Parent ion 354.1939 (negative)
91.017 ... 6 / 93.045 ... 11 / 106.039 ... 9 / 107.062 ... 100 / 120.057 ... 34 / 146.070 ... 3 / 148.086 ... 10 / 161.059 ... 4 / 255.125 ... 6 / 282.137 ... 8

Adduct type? [M-H]-. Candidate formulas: C19H25N5O2 (+1.0 ppm), C18H29NO6 (+4.8 ppm), C16H29N5O2S (-8.5 ppm); 33 CHNOPSFCl formulas within 10 ppm. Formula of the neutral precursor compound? C19H25N5O2. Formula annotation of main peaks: 282.137 C15H16N5O-, 255.125 C14H15N4O-, 148.086 C8H10N3-, 120.057 C6H6N3-, 107.062 C6H7N2-, 106.039 C5H4N3-, 93.045 C5H5N2-. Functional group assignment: amide; imidazole; pyrazole. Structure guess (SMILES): CC1Cc2c(C(=O)N3CCc4c(ncn4C4CCC4)C3)n[nH]c2C(C)O1. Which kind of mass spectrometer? Bruker timsTOF Pro 2. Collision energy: 60 eV. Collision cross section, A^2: 199.4.
